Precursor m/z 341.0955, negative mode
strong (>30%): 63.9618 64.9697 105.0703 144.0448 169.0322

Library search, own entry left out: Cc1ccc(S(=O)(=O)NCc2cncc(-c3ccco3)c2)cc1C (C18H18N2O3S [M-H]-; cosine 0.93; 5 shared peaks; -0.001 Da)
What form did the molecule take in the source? [M-H]-
Formula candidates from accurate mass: C12H21Cl2FN4O2 (+0.6 ppm), C18H21ClF2S (+2.1 ppm), C18H18N2O3S (-3.0 ppm), C16H12F2N6O (-3.8 ppm); 45 CHNOPSFCl formulas within 5 ppm
Give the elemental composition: C18H18N2O3S
Contained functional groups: sulfonamide; benzene ring; pyridine; furan
Tentative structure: Cc1ccc(C)c(S(=O)(=O)NCc2ccc(-c3ccco3)nc2)c1
Which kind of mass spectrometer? Orbitrap ID-X
Collision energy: 60% (normalized)
